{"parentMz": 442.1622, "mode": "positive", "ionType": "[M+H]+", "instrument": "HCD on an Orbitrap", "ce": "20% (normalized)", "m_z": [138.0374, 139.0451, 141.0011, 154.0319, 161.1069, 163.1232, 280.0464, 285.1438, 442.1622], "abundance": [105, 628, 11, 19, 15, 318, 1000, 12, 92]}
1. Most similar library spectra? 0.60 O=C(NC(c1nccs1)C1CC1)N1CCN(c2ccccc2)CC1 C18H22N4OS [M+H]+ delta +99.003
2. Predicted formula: C23H27N3O2S2
3. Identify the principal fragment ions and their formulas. 280.0464 C13H14NO2S2+, 163.1232 C10H15N2+, 139.0451 C7H9NS+, 138.0374 C7H8NS+
4. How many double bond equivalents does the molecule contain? 12
5. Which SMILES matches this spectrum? CC(NS(=O)(=O)c1ccccc1)C(c1cccs1)N1CCN(c2ccccc2)CC1
